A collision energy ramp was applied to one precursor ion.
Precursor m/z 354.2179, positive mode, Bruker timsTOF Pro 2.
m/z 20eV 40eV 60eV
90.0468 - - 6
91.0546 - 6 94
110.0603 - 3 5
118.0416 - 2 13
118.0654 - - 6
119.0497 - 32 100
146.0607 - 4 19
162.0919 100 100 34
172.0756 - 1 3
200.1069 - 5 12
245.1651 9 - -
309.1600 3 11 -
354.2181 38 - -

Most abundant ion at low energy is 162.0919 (C10H12NO+); at high energy it is 119.0497 (C8H7O+).
Ionized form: [M+H]+
Molecular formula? C21H27N3O2
Resolved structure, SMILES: N(C)(C)Cc1ccccc1C(=O)N1CCC(Oc2ccncc2C)CC1
So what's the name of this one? dimethyl[(2-{4-[(3-methylpyridin-4-yl)oxy]piperidine-1-carbonyl}phenyl)methyl]amine
